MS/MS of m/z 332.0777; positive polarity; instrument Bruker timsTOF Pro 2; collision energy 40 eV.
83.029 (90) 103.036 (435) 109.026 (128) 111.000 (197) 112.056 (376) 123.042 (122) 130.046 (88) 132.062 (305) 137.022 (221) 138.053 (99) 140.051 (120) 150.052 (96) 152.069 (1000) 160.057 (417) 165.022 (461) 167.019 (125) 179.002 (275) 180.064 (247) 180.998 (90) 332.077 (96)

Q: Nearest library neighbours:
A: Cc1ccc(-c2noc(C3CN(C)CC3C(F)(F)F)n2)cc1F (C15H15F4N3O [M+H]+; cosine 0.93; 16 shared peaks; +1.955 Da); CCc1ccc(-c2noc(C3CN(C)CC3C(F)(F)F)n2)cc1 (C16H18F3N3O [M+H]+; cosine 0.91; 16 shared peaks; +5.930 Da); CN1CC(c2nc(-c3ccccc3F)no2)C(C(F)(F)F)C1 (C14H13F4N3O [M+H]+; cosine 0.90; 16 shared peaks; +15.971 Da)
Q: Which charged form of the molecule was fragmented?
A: [M+H]+
Q: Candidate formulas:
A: C14H13ClF3N3O (+1.5 ppm), C11H14ClF4N3O2 (-1.9 ppm), C11H20Cl2FN3OS (+4.9 ppm); 73 CHNOPSFCl formulas within 10 ppm
Q: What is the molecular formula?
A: C14H13ClF3N3O
Q: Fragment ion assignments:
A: 179.002 C8H4ClN2O+, 152.069 C6H9F3N+, 132.062 C6H8F2N+, 123.042 C5H6F3+, 112.056 C6H7FN+, 111.000 C6H4Cl+, 109.026 C4H4F3+, 103.036 C5H5F2+
Q: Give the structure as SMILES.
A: CN1CC(c2nc(-c3cccc(Cl)c3)no2)C(C(F)(F)F)C1
